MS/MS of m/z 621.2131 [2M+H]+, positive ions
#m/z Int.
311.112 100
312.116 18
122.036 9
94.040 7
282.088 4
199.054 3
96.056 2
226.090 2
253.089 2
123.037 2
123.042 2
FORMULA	C14H13F3N4O
NAME	3-amino-N-[2-(3,3,3-trifluoropropyl)phenyl]pyrazine-2-carboxamide
SMILES	O=C(Nc1ccccc1CCC(F)(F)F)c1nccnc1N
INSTRUMENT	Bruker timsTOF Pro 2
COLLISION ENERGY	stepped 20/40/60 eV
